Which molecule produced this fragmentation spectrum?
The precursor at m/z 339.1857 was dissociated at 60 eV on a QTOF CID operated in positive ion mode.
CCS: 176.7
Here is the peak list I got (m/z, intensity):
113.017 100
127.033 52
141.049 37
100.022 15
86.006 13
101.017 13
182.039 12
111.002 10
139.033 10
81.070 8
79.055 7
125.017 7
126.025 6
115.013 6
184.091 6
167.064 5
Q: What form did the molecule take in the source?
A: [M+H]+
Q: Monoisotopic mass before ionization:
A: 338.1776
Q: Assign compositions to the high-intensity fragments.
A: 141.049 C6H9N2S+, 127.033 C5H7N2S+, 113.017 C4H5N2S+, 101.017 C3H5N2S+, 86.006 C3H4NS+
Q: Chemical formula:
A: C16H26N4O2S
Q: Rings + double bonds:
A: 6
Q: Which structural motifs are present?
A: methoxy, aniline nitrogen, urea, thiazole
Q: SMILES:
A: O(C)C1CC(NC(=O)N2CCCN(c3nccs3)CC2)C1(C)C
